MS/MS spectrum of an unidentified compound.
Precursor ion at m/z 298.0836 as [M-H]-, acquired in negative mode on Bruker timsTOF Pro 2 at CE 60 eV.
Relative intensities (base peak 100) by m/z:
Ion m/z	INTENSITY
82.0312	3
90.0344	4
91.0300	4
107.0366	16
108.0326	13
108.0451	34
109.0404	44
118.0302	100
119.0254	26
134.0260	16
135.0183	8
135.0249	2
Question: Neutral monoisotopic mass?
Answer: 299.0906
Question: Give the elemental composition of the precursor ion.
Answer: C15H12N3O4-
Question: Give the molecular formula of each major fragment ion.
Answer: 118.0302 C7H4NO-; 109.0404 C5H5N2O-; 108.0451 C6H6NO-
Question: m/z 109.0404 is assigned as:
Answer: C5H5N2O-
Question: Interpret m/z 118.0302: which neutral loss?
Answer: C8H8N2O3
Question: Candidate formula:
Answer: C15H13N3O4
Question: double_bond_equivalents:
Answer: 11
Question: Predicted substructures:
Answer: amide, lactam, benzene ring, pyridine
Question: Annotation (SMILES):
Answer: O=C(CC1Oc2ccccc2NC1=O)Nc1cccnc1O
Question: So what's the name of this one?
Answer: N-(2-hydroxypyridin-3-yl)-2-(3-oxo-3,4-dihydro-2H-1,4-benzoxazin-2-yl)acetamide
